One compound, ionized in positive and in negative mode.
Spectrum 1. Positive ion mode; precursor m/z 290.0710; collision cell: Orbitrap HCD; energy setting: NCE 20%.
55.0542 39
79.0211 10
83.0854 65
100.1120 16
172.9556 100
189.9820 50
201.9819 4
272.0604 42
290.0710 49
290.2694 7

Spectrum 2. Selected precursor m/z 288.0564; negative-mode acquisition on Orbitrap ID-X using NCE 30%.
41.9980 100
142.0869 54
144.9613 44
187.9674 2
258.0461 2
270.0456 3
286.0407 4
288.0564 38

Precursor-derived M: 289.0637 from 290.0710 as [M+H]+, 289.0637 from 288.0564 as [M-H]-.
1. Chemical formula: C13H17Cl2NO2
2. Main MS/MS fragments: from the [M+H]+ precursor, 272.0604 C13H16Cl2NO+; 189.9820 C7H6Cl2NO+; 172.9556 C7H3Cl2O+; 83.0854 C6H11+; 55.0542 C4H7+
3. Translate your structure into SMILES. CC(C)CC(CO)NC(=O)c1cc(Cl)cc(Cl)c1
